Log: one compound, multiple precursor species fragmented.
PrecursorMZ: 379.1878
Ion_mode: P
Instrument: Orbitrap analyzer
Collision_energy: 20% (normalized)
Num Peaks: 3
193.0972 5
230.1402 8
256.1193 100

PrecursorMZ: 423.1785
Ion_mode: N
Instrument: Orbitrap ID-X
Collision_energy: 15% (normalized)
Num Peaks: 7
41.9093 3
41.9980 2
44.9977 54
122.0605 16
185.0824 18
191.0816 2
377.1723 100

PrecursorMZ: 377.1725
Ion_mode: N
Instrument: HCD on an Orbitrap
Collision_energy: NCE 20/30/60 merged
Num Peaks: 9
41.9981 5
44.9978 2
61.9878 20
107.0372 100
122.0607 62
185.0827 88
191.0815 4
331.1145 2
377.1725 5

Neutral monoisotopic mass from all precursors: 378.1805 from 379.1878 as [M+H]+; 378.1803 from 423.1785 as [M+HCOO]-; 378.1798 from 377.1725 as [M-H]-.
formula: C20H22N6O2
fragments: from the [M+H]+ precursor, 256.1193 C13H14N5O+; 230.1402 C12H16N5+; 193.0972 C10H13N2O2+
smiles: COc1ccccc1NC(=O)NCCn1nc(-c2cnccn2)cc1C1CC1
